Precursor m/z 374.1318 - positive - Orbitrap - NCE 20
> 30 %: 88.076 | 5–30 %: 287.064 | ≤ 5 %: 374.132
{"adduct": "[M+H]+", "candidate_formulas": "C12H23ClF2N5O2P (-0.2 ppm), C13H22ClF6NO2 (+0.5 ppm), C16H18F3N3O4 (-1.1 ppm); 54 CHNOPSFCl formulas within 5 ppm", "formula": "C16H18F3N3O4", "fragments": "287.064 C12H10F3N2O3+, 88.076 C4H10NO+", "groups": "lactam, urea, benzene ring, trifluoromethyl", "smiles": "O=C(NC1CCN(c2cccc(OC(F)(F)F)c2)C1=O)N1CCCCO1"}
